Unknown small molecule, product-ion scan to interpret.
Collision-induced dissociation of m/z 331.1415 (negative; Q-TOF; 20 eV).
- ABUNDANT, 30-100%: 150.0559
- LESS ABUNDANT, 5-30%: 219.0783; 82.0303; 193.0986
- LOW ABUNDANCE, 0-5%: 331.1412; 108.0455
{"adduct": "[M-H]-", "formula": "C16H20N4O4", "groups": "amide, urea, benzene ring", "smiles": "CC(=O)Nc1cccc(OCCNC(=O)NCc2cc(C)on2)c1"}
